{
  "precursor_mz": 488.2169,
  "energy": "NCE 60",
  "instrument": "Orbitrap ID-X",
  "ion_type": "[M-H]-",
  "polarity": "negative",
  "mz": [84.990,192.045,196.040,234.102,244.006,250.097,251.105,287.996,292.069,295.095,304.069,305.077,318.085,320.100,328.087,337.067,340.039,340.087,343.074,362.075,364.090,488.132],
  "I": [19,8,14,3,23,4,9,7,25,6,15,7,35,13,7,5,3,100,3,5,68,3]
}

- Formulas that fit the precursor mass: C26H30F3N3O3 (+0.5 ppm), C22H34F6NO2P (+2.1 ppm), C22H37FN3O4PS (+3.1 ppm); 98 CHNOPSFCl formulas within 5 ppm
- Molecular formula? C26H30F3N3O3
- Functional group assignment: carboxylic acid; aniline nitrogen; benzene ring; imidazole; trifluoromethyl
- Please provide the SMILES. CC1CC(n2c(Nc3ccc(OC(F)(F)F)cc3)nc3cc(CCC(=O)O)ccc32)CC(C)(C)C1
